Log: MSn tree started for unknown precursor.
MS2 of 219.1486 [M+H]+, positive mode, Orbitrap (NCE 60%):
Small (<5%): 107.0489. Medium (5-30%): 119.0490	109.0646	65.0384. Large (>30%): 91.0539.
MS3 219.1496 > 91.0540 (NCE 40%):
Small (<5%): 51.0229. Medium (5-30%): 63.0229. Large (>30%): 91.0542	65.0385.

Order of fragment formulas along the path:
C13H19N2O+ -(C6H12N2O)-> C7H7+
FORMULA: C13H18N2O
NAME: 1-(2-METHYLBENZOYL)PIPERIDIN-4-AMINE
SMILES: Cc1ccccc1C(=O)N1CCC(N)CC1
